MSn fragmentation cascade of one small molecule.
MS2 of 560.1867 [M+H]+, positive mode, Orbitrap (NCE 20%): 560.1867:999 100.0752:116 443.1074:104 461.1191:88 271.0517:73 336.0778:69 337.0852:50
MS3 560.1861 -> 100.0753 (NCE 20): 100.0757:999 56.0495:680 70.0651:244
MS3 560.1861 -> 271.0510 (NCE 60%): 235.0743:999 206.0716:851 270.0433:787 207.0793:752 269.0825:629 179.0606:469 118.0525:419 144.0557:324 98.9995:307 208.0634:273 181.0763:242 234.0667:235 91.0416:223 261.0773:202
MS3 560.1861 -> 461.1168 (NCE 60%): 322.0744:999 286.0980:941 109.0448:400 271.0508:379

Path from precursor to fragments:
C30H28ClFN5O3+ -(C25H18ClFN4O2)-> C5H10NO+
C30H28ClFN5O3+ -(C2H10FNO2)-> C28H18ClN4O+
Question: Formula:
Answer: C30H27ClFN5O3
Question: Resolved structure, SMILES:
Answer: CC#CC(=NOCC1COCCN1)c1ccc2ncnc(Nc3ccc(OCc4cccc(F)c4)c(Cl)c3)c2c1
Question: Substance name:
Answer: Epertinib
